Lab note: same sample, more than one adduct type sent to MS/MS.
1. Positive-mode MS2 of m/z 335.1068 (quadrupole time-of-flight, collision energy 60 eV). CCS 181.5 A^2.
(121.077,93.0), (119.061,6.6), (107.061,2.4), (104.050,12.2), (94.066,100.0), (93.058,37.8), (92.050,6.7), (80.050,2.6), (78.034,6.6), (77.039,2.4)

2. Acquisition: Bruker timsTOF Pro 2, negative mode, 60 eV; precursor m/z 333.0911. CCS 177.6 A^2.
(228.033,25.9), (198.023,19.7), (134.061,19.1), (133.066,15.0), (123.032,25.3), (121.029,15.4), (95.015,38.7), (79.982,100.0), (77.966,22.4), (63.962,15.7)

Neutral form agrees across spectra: 334.0995 from 335.1068 as [M+H]+; 334.0984 from 333.0911 as [M-H]-.
formula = C16H18N2O4S
fragments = from the [M-H]- precursor, 228.033 C9H10NO4S-, 198.023 C8H8NO3S-, 79.982 H2NO2S-, 77.966 NO2S-, 63.962 O2S-
smiles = Cc1cnccc1CNS(=O)(=O)c1ccc2c(c1)OCCCO2
